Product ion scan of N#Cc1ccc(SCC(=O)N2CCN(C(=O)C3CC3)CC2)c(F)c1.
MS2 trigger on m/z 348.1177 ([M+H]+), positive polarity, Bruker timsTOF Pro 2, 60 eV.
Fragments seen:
69.035 ... 0.16, 85.054 ... 0.06, 85.077 ... 0.07, 87.093 ... 1.00, 122.041 ... 0.23, 134.041 ... 0.07, 139.002 ... 0.06, 166.013 ... 0.65
CCS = 184.5
